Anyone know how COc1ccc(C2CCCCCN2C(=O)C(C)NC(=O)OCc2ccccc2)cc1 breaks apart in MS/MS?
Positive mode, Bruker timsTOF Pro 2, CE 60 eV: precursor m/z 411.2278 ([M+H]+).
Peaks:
m/z          height       annotation
91.0548      999          C7H7+
121.0655     224          C8H9O+
211.1122     52           C15H15O+
129.0705     35           C10H9+
194.0734     26
65.0388      25           C5H5+
179.0851     25
